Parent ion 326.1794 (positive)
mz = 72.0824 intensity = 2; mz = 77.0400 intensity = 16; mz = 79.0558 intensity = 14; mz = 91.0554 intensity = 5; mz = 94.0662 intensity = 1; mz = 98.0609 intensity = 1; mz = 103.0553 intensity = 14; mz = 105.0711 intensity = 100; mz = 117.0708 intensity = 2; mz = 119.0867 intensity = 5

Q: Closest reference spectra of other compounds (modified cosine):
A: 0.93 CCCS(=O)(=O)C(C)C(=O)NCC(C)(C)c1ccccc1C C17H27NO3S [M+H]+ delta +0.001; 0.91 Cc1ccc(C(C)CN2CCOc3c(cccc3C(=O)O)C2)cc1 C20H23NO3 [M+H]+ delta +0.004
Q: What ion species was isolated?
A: [M+H]+
Q: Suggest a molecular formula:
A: C17H27NO3S
Q: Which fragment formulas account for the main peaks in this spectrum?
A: 119.0867 C9H11+; 91.0554 C7H7+; 79.0558 C6H7+; 77.0400 C6H5+
Q: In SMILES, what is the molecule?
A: Cc1ccccc1C(C)(C)CNC(=O)CS(=O)(=O)CC(C)C
Q: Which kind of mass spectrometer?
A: Bruker timsTOF Pro 2
Q: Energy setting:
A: 60 eV
